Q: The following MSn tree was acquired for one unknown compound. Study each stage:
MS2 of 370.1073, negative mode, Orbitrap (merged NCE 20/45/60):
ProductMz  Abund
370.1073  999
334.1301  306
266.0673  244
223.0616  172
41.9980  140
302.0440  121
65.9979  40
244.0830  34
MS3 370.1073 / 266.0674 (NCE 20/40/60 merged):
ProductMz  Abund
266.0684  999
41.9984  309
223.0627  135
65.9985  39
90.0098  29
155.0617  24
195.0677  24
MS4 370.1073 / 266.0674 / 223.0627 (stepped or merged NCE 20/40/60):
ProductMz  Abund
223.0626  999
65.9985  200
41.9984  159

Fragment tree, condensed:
C18H17ClN5O2-, minus C5H9Cl gives C13H8N5O2-, minus CHNO gives C12H7N4O-
{"adduct": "[M-H]-", "formula": "C18H18ClN5O2", "name": "7-[(2-chlorobenzyl)amino]-3-cyclopentylpyrimido[4,5-d]pyrimidine-2,4(1H,3H)-dione", "smiles": "O=c1[nH]c2nc(NCc3ccccc3Cl)ncc2c(=O)n1C1CCCC1"}
